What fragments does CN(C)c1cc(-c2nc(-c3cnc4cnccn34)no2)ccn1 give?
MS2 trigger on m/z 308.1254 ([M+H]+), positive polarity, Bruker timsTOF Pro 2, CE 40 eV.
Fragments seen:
# DOMINANT, >30%
122.0844 [C7H10N2+]
# INTERMEDIATE, 5-30%
80.0500 [C5H6N+]	94.0660	107.0611 [C6H7N2+]	121.0766 [C7H9N2+]
# MINOR, <5%
93.0582	149.0715
